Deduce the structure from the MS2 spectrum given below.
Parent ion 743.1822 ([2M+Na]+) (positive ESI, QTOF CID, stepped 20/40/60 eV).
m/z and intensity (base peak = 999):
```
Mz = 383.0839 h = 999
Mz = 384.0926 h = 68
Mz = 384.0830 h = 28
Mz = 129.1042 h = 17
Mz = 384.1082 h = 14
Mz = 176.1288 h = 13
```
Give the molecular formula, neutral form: C17H16N2O7. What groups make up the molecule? carboxylic acid; amide; benzene ring; morpholine. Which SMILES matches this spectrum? O=C(O)C1CN(C(=O)c2ncoc2-c2ccc3c(c2)OCCO3)CCO1. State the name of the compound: 4-[5-(2,3-dihydro-1,4-benzodioxin-6-yl)-1,3-oxazole-4-carbonyl]morpholine-2-carboxylic acid.
